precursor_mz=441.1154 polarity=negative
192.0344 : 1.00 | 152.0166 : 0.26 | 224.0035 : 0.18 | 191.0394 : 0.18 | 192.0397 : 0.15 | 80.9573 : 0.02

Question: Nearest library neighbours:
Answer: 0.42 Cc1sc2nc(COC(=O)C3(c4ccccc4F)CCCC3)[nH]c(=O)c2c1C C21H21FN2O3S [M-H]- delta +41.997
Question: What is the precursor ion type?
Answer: [M-H]-
Question: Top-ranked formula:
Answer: C22H23ClN4O2S
Question: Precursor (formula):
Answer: C22H22ClN4O2S-
Question: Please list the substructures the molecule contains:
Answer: amide, methoxy, thioether, benzene ring, aryl chloride
Question: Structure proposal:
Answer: COc1ccc(C(NC(=O)CSc2nnc(-c3ccc(Cl)cc3)n2C)C2CC2)cc1
Question: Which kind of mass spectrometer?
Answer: Bruker timsTOF Pro 2
Question: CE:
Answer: 60 eV
Question: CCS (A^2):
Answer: 200.8
